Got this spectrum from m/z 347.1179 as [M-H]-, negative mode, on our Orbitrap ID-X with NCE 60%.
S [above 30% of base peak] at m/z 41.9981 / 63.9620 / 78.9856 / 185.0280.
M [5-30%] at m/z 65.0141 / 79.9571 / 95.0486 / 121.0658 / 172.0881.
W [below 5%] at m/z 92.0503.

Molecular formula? C16H20N4O3S
Q: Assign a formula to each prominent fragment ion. 78.9856 CH3O2S-, 63.9620 O2S-, 41.9981 CNO-
Degree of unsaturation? 9
Output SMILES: c1(-n2nc(NC(=O)NC3(C)CCS(=O)(=O)C3)cc2C)ccccc1
